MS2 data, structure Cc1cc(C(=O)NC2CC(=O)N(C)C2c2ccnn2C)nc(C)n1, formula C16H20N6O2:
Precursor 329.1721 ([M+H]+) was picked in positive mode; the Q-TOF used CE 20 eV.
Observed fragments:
107.0604 2
152.0822 7
177.1139 9
178.0979 26
219.1246 2
229.1082 4
247.1193 44
252.1242 3
254.1403 6
270.1354 22
272.1506 6
280.1198 6
298.1303 100
311.1602 14
329.1726 51
CCS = 187.5
